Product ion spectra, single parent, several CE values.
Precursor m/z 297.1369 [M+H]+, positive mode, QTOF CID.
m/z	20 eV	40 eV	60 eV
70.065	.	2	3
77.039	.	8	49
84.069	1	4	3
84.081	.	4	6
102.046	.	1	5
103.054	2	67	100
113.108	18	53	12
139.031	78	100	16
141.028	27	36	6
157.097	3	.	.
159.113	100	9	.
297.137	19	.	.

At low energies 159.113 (C7H15N2O2+) dominates the spectrum; 103.054 (C8H7+) does so at high energies.
Determine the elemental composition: C15H21ClN2O2
SMILES: CC(C(=O)O)N1CCN(C(C)c2ccc(Cl)cc2)CC1
Can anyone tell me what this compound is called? 2-{4-[1-(4-chlorophenyl)ethyl]piperazin-1-yl}propanoic acid
